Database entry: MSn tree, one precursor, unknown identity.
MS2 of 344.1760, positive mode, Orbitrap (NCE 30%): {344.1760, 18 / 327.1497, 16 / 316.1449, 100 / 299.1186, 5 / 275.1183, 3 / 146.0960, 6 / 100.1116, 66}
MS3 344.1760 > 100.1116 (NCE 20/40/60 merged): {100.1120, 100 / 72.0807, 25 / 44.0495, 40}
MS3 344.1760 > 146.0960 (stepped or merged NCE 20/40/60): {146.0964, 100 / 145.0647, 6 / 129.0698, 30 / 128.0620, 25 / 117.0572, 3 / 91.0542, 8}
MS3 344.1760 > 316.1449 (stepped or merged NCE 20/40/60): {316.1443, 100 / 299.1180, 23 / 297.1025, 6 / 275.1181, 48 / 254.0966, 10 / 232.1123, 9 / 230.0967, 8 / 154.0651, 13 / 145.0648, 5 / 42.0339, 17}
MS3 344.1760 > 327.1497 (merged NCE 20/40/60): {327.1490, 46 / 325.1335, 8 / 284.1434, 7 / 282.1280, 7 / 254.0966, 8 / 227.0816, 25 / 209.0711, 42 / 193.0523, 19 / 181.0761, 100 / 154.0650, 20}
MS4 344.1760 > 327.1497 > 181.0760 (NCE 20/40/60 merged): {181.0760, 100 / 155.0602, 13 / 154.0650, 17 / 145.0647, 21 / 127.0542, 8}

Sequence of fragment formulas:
C22H22N3O+ -(C12H10N2O)-> C10H12N+
C22H22N3O+ -(C2H4)-> C20H18N3O+
C22H22N3O+ -(H3N)-> C22H19N2O+ -(C10H10O)-> C12H9N2+
Which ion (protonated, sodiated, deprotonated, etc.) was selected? [M+H]+. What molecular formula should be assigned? C22H21N3O. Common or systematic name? AZD-26. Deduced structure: NC(=O)c1cnc(-c2ccc(C3(N)CCC3)cc2)c(-c2ccccc2)c1.
